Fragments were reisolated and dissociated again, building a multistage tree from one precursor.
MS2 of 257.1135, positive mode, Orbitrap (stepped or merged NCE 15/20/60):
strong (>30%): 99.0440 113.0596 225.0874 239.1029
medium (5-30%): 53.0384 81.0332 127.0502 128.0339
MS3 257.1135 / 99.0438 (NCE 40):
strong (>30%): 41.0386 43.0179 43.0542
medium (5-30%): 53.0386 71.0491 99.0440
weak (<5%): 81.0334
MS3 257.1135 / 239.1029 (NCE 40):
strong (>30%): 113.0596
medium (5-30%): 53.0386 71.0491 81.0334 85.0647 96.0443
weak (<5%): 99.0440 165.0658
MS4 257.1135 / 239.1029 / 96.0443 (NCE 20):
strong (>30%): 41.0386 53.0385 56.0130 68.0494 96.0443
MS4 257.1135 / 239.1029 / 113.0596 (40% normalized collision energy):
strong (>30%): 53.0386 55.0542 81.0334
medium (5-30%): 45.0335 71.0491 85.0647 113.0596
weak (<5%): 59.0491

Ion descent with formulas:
C11H17N2O5+, minus C6H10N2O3 gives C5H7O2+
C11H17N2O5+, minus H2O gives C11H15N2O4+, minus C6H9NO3 gives C5H6NO+
C11H17N2O5+, minus H2O gives C11H15N2O4+, minus C5H6N2O2 gives C6H9O2+
Adduct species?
[M+H]+
From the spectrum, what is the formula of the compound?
C11H16N2O5
Output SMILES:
COCC(C)(CC(=O)O)NC(=O)c1cc(C)on1
